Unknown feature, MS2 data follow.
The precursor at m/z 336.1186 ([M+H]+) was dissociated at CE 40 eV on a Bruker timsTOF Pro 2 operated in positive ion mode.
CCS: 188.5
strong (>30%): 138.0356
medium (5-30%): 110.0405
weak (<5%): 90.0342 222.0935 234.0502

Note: [M+H]+ assumed; M = 336.1186 - 1.0073 = 335.1113 Da.
Taking C16H18FN3O2S from the 69 candidates at 10 ppm (+2.8 ppm error, RDBE 9).
The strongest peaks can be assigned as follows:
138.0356 C7H5FNO+, loss of C9H14N2OS
110.0405 C6H5FN+, loss of C10H14N2O2S
Formula C16H18FN3O2S - structure c1(NC(=O)CC(C)C)ccc(C(=O)Nc2nc(C)cs2)cc1F.
